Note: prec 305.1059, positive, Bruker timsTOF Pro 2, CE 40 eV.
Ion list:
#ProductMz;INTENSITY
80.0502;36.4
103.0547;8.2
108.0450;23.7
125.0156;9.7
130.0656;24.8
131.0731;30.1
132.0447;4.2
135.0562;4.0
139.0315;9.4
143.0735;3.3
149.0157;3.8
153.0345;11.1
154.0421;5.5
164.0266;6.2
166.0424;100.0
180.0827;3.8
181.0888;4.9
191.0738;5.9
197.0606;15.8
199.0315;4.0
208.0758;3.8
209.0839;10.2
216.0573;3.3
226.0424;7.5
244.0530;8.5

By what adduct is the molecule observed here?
[M+H]+
Give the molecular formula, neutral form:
C16H17ClN2O2
Canonical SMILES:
O=c1cc(CN2CCOC(c3ccc(Cl)cc3)C2)cc[nH]1
Compound:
4-{[(2S)-2-(4-chlorophenyl)morpholin-4-yl]methyl}-1,2-dihydropyridin-2-one
